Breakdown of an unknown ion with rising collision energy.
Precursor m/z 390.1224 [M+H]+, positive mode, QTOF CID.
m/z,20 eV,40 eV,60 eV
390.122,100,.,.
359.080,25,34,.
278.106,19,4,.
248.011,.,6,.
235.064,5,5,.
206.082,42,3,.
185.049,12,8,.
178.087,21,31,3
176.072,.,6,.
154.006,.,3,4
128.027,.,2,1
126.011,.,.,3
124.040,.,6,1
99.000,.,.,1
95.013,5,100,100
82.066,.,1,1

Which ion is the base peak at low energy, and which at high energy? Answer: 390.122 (C19H21ClN3O4+) and 95.013 (C5H3O2+), respectively.
fragments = 359.080 C18H16ClN2O4+, 278.106 C14H17ClN3O+, 206.082 C11H12NO3+, 185.049 C8H10ClN2O+, 178.087 C10H12NO2+, 95.013 C5H3O2+
formula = C19H20ClN3O4
smiles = CNC(=O)c1cc(NC(=O)C2CCN(C(=O)c3ccoc3)CC2)ccc1Cl
name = N-[4-chloro-3-(methylcarbamoyl)phenyl]-1-(furan-3-carbonyl)piperidine-4-carboxamide
